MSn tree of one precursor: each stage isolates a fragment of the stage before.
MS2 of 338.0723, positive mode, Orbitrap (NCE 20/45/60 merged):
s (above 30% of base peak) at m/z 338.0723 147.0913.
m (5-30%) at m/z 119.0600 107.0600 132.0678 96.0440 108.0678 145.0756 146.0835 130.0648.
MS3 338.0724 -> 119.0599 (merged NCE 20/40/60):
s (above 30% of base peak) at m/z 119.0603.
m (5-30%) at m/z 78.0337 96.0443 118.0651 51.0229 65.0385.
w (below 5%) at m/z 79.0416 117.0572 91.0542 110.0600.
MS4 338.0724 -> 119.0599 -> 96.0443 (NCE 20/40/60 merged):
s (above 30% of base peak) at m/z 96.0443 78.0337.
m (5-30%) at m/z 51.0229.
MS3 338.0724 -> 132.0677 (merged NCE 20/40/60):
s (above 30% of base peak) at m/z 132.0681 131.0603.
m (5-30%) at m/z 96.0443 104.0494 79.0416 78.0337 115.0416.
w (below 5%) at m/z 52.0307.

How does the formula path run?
C15H17ClN3O2S+ -(C8H10ClNO2S)-> C7H7N2+
C15H17ClN3O2S+ -(C7H9ClNO2S)-> C8H8N2+
ADDUCT	[M+H]+
FORMULA	C15H16ClN3O2S
SMILES	O=S(=O)(NC1CCN(c2ccccn2)C1)c1cccc(Cl)c1
